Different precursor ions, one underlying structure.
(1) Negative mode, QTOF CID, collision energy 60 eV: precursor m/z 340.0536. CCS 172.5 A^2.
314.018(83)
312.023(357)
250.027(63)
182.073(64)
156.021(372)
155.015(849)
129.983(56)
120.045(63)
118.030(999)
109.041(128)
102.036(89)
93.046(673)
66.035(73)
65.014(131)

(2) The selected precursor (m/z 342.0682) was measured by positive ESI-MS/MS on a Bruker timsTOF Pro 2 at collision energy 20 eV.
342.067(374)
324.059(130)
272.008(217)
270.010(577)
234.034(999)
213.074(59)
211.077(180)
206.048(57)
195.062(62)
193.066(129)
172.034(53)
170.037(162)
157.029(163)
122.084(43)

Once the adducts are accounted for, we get 341.0609 from 340.0536 as [M-H]-; 341.0609 from 342.0682 as [M+H]+.
- Write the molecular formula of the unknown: C14H16ClN3O3S
- Which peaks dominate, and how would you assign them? from the [M-H]- precursor, 312.023 C12H11ClN3O3S-; 118.030 C7H4NO-; 102.036 C7H4N-; 93.046 C5H5N2-; 65.014 C3HN2-
- Structure, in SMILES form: O=S(=O)(Nc1cccc(CO)c1Cl)c1ccnn1C1CCC1
